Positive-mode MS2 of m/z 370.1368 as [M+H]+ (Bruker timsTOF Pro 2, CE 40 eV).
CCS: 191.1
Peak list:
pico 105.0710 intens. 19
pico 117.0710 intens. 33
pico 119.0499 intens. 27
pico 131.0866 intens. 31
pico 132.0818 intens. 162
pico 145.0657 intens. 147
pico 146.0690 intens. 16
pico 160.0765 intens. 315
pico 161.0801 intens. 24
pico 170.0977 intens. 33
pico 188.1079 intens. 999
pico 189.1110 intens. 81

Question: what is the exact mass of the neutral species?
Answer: 369.1289
Question: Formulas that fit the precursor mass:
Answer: C20H17F2N3O2 (+1.7 ppm), C13H25FN3O4PS (+2.1 ppm), C15H17F6N3O (+5.3 ppm), C18H25ClNO3P (+9.4 ppm); 96 CHNOPSFCl formulas within 10 ppm
Question: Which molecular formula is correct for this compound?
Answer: C20H17F2N3O2
Question: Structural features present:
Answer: tertiary amine, benzene ring, pyrrolidine, aryl fluoride
Question: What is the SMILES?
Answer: Fc1ccc(-c2noc(CN3CCC4(C3)OCc3ccccc34)n2)cc1F
